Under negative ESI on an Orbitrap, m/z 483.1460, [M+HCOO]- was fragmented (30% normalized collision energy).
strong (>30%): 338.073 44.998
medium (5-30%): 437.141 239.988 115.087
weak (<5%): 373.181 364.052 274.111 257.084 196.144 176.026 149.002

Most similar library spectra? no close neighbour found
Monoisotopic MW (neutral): 438.1492
Formula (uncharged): C20H27ClN4O3S
Substructures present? sulfonamide, urea, benzene ring, piperidine, aryl chloride
SMILES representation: CC1=C(c2ccc(Cl)cc2)S(=O)(=O)N=C1N1CCC(NC(=O)NC(C)(C)C)CC1
State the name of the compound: 1-{1-[5-(4-CHLOROPHENYL)-4-METHYL-1,1-DIOXIDO-3-ISOTHIAZOLYL]-4-PIPERIDINYL}-3-(2-METHYL-2-PROPANYL)UREA
